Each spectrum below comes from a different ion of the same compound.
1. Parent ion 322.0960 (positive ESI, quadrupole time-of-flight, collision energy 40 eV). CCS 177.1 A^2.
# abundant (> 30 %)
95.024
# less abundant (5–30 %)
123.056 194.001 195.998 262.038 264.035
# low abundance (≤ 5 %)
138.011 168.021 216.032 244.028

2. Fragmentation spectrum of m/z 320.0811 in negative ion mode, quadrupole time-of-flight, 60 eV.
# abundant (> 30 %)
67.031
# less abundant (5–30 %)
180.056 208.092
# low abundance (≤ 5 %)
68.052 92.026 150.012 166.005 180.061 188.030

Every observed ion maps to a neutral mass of 321.0887 from 322.0960 as [M+H]+, 321.0884 from 320.0811 as [M-H]-.
formula: C15H16ClN3O3
fragments: from the [M+H]+ precursor, 262.038 C12H9ClN3O2+; 194.001 C9H5ClNO2+; 168.021 C8H7ClNO+; 123.056 C6H7N2O+; 95.024 C4H3N2O+
smiles: CCn1nccc1C(=O)Nc1c(C)cc(Cl)cc1C(=O)OC
name: methyl 5-chloro-2-(1-ethyl-1H-pyrazole-5-amido)-3-methylbenzoate
